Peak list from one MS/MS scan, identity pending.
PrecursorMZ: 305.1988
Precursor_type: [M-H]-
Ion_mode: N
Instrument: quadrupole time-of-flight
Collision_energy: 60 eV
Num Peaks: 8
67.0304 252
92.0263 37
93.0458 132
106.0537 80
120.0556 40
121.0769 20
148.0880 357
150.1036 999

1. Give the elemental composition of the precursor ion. C16H25N4O2-
2. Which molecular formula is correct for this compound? C16H26N4O2
3. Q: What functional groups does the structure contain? methoxy, urea, piperidine, pyrazole
4. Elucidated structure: COC1CCC(NC(=O)N2CCCCC2c2cc[nH]n2)CC1
